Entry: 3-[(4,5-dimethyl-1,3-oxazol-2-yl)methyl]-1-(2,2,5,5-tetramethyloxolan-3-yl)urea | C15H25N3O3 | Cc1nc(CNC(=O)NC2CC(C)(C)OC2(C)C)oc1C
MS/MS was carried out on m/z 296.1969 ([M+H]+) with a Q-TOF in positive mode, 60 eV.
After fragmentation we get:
peakList = [
    (67.054, 0.04),
    (68.050, 0.02),
    (69.034, 0.10),
    (70.065, 0.03),
    (79.054, 0.03),
    (81.070, 0.04),
    (82.065, 0.02),
    (110.060, 1.00)
]
